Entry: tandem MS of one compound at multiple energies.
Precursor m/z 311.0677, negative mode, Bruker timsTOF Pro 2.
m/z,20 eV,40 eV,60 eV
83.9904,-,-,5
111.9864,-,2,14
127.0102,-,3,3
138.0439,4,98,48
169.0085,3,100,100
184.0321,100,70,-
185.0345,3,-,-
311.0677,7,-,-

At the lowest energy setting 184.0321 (C7H8N2O2S-) is the base peak; at the highest, 169.0085 (C6H5N2O2S-) is.
{"adduct": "[M-H]-", "fragments": "184.0321 C7H8N2O2S-; 169.0085 C6H5N2O2S-; 138.0439 C6H6N2O2-", "formula": "C14H14F2N2O2S", "smiles": "Cn1c(CSCc2ccc(F)c(F)c2)cc(=O)n(C)c1=O"}
